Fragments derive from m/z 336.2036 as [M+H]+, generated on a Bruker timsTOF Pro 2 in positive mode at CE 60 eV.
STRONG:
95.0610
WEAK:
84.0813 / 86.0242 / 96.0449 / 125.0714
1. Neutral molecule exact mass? 335.1957
2. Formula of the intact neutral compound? C16H25N5O3
3. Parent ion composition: C16H26N5O3+
4. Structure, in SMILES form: CC1CC(O)CN1C(=O)NC1CCCN(Cc2nccn2C)C1=O
